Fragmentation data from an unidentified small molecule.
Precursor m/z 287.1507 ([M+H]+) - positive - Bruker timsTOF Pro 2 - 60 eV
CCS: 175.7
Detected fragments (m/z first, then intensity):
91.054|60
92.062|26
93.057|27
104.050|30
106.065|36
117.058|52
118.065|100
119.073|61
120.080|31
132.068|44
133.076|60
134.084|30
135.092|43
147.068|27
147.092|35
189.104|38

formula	C15H18N4O2
smiles	CCc1noc(C(C)Nc2ccc3c(c2)NC(=O)CC3)n1
